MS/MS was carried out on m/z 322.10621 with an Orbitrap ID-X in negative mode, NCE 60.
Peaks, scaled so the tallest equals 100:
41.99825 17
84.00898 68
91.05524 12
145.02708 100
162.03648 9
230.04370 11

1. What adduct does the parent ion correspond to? [M-H]-
2. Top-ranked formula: C17H16F3NO2
3. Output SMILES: O=C(NCC(O)Cc1ccccc1)c1cccc(C(F)(F)F)c1
